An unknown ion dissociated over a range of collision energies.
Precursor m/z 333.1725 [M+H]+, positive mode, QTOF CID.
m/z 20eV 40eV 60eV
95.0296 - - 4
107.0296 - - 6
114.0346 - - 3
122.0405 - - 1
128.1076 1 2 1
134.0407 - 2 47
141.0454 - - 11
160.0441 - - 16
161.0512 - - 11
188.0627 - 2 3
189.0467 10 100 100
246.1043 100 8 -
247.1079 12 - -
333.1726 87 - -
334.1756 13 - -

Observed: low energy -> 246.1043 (C13H13FN3O+) base peak; high energy -> 189.0467 (C10H6FN2O+) base peak.
1. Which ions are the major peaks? 246.1043 C13H13FN3O+; 189.0467 C10H6FN2O+; 161.0512 C9H6FN2+; 160.0441 C9H5FN2+
2. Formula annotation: C17H21FN4O2
3. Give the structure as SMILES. CC(CNC(=O)c1ccn(-c2ccc(F)cc2)n1)N1CCOCC1
4. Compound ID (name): 1-(4-fluorophenyl)-N-[2-(morpholin-4-yl)propyl]-1H-pyrazole-3-carboxamide
